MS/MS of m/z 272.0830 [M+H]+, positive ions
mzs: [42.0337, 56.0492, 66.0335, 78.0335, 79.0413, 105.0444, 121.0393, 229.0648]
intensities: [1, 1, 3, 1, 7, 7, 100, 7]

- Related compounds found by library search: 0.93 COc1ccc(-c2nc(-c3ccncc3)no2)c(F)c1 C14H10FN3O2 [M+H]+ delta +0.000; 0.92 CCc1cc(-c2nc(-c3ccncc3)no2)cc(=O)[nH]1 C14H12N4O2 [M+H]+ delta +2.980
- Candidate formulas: C8H18ClN3O3S (-0.1 ppm), C14H10FN3O2 (+0.1 ppm), C15H14NO2P (-1.8 ppm), C7H10FN9S (-2.5 ppm), C16H14ClNO (-2.5 ppm); 14 CHNOPSFCl formulas within 5 ppm
- What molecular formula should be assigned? C14H10FN3O2
- Can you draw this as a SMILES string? c1(-c2ccncc2)noc(-c2cccc(OC)c2F)n1
- Instrument: Orbitrap ID-X
- Collision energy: 60% (normalized)
